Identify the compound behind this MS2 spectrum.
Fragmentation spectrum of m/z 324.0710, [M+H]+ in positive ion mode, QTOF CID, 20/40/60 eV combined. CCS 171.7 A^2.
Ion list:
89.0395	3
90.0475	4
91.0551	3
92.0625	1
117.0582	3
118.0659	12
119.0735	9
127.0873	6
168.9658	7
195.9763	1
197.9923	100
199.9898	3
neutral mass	323.0633
precursor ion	C14H19BrN3O+
formula	C14H18BrN3O
rdbe	7
groups	aniline nitrogen; benzene ring; aryl bromide
name	4-bromo-N-[(3-tert-butyl-1,2,4-oxadiazol-5-yl)methyl]-2-methylaniline
smiles	Cc1cc(Br)ccc1NCc1nc(C(C)(C)C)no1
